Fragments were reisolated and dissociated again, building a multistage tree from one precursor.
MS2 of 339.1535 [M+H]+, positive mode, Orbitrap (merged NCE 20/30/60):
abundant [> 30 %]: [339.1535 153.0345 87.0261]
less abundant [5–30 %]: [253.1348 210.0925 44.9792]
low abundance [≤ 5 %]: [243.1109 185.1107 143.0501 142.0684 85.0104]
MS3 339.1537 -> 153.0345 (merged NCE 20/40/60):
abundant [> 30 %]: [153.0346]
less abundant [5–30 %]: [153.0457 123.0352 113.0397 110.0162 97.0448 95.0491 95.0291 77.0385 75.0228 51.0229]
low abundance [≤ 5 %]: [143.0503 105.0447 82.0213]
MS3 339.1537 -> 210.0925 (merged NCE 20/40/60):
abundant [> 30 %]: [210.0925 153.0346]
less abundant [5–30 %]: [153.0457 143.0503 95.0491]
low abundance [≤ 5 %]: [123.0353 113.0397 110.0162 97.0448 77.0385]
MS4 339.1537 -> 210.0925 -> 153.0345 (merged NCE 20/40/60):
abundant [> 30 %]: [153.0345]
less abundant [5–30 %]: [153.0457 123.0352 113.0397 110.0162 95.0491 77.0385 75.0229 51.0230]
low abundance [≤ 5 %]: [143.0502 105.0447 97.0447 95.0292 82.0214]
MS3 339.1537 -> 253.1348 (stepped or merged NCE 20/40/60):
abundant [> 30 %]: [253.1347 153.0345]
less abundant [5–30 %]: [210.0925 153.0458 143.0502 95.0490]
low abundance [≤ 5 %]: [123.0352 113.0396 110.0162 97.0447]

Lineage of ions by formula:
C17H24FN2O2S+ -(C9H18N2S)-> C8H6FO2+
C17H24FN2O2S+ -(C6H11NS)-> C11H13FNO2+ -(C3H7N)-> C8H6FO2+
C17H24FN2O2S+ -(C4H6S)-> C13H18FN2O2+
Q: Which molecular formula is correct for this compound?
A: C17H23FN2O2S
Q: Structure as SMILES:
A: N1(C2CCSC2)CCCN(C(=O)c2ccc(OC)c(F)c2)CC1
